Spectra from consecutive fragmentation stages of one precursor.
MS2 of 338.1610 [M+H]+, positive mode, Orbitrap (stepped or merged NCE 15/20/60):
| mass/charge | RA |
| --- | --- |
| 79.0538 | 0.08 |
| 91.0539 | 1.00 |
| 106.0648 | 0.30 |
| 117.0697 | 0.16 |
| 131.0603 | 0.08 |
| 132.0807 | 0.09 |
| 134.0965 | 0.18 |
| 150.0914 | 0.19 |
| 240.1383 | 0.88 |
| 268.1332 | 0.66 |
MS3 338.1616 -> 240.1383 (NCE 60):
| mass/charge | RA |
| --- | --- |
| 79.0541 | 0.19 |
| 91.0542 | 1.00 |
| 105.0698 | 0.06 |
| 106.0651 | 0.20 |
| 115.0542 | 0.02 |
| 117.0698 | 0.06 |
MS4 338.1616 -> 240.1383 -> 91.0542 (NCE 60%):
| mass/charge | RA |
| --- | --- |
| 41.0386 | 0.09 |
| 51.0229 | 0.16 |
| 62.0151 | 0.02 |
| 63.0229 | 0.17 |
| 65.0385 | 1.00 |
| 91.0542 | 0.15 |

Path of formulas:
C18H20N5O2+ -(C2H2N4O)-> C16H18NO+ -(C9H11NO)-> C7H7+
1. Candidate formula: C18H19N5O2
2. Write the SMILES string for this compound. O=C(NC(CO)Cc1ccccc1)C(c1ccccc1)n1cnnn1
